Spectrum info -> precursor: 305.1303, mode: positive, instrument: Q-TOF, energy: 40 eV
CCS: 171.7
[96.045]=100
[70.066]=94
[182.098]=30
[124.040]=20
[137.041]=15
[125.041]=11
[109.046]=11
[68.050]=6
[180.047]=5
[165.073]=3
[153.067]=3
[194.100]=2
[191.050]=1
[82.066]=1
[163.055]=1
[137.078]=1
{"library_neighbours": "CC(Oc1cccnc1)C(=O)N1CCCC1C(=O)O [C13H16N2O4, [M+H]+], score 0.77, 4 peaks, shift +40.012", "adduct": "[M+H]+", "formula": "C16H17FN2O3", "smiles": "Cc1cc(CC(=O)N2CCC(Oc3cccc(F)c3)C2)no1"}
